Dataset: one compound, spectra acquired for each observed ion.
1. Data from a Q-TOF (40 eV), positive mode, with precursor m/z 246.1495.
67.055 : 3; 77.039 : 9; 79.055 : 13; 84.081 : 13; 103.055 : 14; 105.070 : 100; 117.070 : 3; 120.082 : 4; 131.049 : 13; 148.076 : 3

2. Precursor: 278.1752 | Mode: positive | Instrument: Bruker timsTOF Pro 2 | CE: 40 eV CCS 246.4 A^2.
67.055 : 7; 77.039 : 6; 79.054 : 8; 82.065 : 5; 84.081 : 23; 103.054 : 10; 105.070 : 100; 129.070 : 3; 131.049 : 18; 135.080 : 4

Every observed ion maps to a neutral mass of 277.1684 from 246.1495 as [M+H-CH3OH]+, 277.1679 from 278.1752 as [M+H]+.
Assigned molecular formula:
C16H23NO3
Which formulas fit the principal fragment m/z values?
from the [M+H-CH3OH]+ precursor, 131.049 C9H7O+; 105.070 C8H9+; 103.055 C8H7+; 84.081 C5H10N+; 79.055 C6H7+
Name:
N-[(1R,2S)-2-(methoxymethyl)cyclobutyl]-2-[3-(methoxymethyl)phenyl]acetamide
Translate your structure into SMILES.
COCc1cccc(CC(=O)NC2CCC2COC)c1
